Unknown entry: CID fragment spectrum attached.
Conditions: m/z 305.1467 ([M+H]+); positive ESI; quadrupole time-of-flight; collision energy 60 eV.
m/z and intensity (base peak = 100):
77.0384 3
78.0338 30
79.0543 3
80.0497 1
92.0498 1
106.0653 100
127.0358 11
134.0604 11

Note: [M+H]+ assumed; M = 305.1467 - 1.0073 = 304.1394 Da.
Mass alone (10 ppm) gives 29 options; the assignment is C17H18F2N2O, error +2.3 ppm, RDBE 9.
Interpreting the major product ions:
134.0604 C8H8NO+, loss of C9H11F2N
127.0358 C7H5F2+, loss of C10H14N2O
106.0653 C7H8N+, loss of C10H11F2NO
78.0338 C5H4N+, loss of C12H15F2NO
77.0384 C6H5+, loss of C11H14F2N2O; phenyl
Product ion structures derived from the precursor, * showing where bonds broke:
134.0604 *C(=O)CCc1ccccn1
127.0358 *C(*)c1ccc(F)c(F)c1
106.0653 *CCc1ccccn1
78.0338 *c1ccccn1
Correct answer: CC(CNC(=O)CCc1ccccn1)c1ccc(F)c(F)c1 with formula C17H18F2N2O
